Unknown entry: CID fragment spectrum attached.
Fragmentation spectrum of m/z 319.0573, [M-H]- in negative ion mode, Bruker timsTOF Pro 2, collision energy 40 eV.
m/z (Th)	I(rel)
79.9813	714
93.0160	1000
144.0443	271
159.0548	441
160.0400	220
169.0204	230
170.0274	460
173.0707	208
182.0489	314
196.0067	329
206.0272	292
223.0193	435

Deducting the [M-H]- adduct from the precursor gives 319.0573 + 1.0073 = 320.0646 Da.
91 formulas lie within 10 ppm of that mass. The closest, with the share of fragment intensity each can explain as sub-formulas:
C10H8F4N6O2 +0.3 ppm, 81%
C12H14F2N2O4S +1.1 ppm, 95%
C11H12F3N4O2P -1.3 ppm, 89%
C10H16F4N2OS2 +1.7 ppm, 81%
C8H13FN8OS2 +2.5 ppm, 85%
Formula C12H14F2N2O4S matches the most product ion signal (+1.1 ppm, 6 rings plus double bonds).
So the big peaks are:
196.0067 C8H6NO3S-, loss of C4H7F2NO
144.0443 C9H6NO-, loss of C3H7F2NO3S
93.0160 C3H3F2O-, loss of C9H10N2O3S
79.9813 H2NO2S-, loss of C12H11F2NO2
It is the C12H14F2N2O4S compound drawn as Cc1c(C(=O)N2CC(O)(C(F)F)C2)cccc1S(N)(=O)=O.
